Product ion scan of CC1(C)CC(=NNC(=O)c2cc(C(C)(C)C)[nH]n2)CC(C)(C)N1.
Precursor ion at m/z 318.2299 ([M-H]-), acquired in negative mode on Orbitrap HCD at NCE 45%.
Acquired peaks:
{moz 41.998, h 80; moz 65.014, h 15; moz 123.092, h 100; moz 137.071, h 4; moz 166.097, h 22; moz 194.128, h 9; moz 203.129, h 4; moz 243.160, h 8; moz 261.170, h 11; moz 300.217, h 13; moz 302.196, h 3; moz 318.228, h 24}
